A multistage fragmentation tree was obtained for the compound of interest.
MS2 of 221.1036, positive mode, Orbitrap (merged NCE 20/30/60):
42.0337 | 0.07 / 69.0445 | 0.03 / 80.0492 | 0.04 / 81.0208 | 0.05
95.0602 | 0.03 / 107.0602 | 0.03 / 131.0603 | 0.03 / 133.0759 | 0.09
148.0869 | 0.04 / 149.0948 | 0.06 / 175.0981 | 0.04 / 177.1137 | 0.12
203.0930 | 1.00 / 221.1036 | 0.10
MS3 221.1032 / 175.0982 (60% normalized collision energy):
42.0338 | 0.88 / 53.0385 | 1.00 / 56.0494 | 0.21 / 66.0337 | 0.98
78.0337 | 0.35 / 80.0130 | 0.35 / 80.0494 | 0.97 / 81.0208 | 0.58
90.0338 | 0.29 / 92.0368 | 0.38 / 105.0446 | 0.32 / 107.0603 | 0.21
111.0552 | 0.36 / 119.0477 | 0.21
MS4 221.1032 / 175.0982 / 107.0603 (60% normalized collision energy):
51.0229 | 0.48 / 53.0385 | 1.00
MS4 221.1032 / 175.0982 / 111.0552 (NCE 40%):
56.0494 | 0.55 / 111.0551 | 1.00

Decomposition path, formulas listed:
C10H13N4O2+, minus CH2O2 gives C9H11N4+, minus C3H4N2 gives C6H7N2+
adduct	[M+H]+
formula	C10H12N4O2
smiles	Cc1cnn(-c2c(C(=O)O)c(C)nn2C)c1
